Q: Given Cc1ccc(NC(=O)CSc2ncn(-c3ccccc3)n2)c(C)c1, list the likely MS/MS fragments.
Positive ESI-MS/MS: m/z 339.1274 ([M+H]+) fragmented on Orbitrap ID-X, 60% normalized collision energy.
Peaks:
strong (>30%): 104.0492 [C7H6N+] 163.0322 190.0432 [C9H8N3S+]
medium (5-30%): 87.0008 132.0680 136.0213 161.0166 [C8H5N2S+] 162.0244
